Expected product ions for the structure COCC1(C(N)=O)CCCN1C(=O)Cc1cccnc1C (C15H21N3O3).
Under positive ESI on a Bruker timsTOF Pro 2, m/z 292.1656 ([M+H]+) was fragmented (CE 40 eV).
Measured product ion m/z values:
82.065 11 C5H8N+
106.065 31 C7H8N+
114.092 67 C6H12NO+
134.060 100 C8H8NO+
CCS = 168.4
